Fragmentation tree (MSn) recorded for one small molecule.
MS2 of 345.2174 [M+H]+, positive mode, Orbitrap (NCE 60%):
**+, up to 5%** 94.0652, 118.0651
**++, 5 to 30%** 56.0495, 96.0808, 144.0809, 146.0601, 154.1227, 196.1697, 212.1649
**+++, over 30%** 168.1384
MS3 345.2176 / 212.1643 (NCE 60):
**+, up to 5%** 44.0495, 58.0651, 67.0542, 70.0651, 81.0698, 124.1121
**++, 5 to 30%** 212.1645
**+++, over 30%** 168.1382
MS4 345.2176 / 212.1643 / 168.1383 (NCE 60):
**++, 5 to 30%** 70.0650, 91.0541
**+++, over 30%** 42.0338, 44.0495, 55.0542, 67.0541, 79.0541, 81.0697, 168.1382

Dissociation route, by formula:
C20H29N2O3+, minus C8H7NO gives C12H22NO2+, minus C2H4O gives C10H18NO+
Q: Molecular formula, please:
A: C20H28N2O3
Q: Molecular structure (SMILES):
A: OC(COc1ccc2cc[nH]c2c1)CN1CCC2(CCOCC2)CC1
